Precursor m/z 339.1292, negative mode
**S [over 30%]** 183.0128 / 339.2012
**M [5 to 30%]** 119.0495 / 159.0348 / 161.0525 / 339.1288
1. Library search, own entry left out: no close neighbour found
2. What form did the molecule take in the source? [M-H]-
3. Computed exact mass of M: 340.1369
4. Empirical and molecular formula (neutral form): C15H21FN4O2S
5. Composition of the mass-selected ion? C15H20FN4O2S-
6. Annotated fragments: 161.0525 C9H6FN2-
7. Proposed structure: CCC(N)(CC)CNS(=O)(=O)c1cnn(-c2ccccc2F)c1
8. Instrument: Bruker timsTOF Pro 2
9. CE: stepped 20/40/60 eV
10. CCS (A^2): 189.0
